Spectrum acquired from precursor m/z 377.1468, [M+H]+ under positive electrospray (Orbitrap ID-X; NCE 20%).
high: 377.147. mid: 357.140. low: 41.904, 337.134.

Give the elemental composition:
C20H19F3N2O2
Assign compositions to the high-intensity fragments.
357.140 C20H19F2N2O2+
Neutral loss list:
FH (hydrogen fluoride) to 357.140
Q: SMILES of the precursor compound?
Cc1cc(NC(=O)c2ccccc2C(F)(F)F)ccc1N1CCCCC1=O
